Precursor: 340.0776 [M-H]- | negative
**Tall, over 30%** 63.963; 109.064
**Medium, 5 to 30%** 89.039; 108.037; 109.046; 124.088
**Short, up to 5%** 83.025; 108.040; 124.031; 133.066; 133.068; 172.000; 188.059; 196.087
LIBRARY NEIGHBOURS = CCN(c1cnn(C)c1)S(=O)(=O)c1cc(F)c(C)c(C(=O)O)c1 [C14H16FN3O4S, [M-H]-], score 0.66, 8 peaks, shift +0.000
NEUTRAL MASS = 341.0846
FORMULA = C14H16FN3O4S
PRECURSOR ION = C14H15FN3O4S-
SMILES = CCc1nn(C)cc1NS(=O)(=O)c1cc(F)c(C)c(C(=O)O)c1
INSTRUMENT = Bruker timsTOF Pro 2
COLLISION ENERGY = 60 eV
CCS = 172.5
